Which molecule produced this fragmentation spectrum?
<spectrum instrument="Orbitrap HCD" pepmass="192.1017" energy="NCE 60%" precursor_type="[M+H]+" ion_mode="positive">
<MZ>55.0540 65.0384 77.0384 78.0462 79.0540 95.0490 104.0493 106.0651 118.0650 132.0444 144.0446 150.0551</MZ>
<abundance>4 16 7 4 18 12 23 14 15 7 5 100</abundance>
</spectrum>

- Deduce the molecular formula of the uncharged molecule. C11H13NO2
- Structure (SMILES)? O=C(O)c1cccc(N2CCCC2)c1
